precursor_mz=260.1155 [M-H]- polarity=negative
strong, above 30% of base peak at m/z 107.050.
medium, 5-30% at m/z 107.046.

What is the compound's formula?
C12H15N5O2
What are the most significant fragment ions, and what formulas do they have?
107.050 C7H7O-
Translate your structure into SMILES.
Cc1ccc(OCCNC(=O)Cn2cnnn2)cc1
Assigned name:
N-[2-(4-methylphenoxy)ethyl]-2-(1H-1,2,3,4-tetrazol-1-yl)acetamide
Instrument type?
Bruker timsTOF Pro 2
Which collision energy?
40 eV
Collision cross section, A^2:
184.6
